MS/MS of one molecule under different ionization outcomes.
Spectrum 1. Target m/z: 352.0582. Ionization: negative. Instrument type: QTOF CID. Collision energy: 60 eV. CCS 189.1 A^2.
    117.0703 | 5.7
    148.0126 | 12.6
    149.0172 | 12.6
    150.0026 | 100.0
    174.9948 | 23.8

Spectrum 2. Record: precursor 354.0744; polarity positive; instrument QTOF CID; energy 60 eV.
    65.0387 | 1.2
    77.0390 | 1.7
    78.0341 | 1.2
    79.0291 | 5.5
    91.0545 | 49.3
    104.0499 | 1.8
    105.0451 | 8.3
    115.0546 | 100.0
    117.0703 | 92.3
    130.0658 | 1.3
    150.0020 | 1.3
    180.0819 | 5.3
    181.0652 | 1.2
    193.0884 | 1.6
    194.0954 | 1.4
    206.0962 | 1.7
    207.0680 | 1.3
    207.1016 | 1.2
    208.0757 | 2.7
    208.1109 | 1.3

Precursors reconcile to 353.0655 from 352.0582 as [M-H]-; 353.0671 from 354.0744 as [M+H]+.
1. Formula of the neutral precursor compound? C18H15N3OS2
2. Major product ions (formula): from the [M-H]- precursor, 150.0026 C7H4NOS-; 117.0703 C9H9-
3. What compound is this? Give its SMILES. n1csc(Sc2ccc(NC(=O)C3(c4ccccc4)CC3)cc2)n1
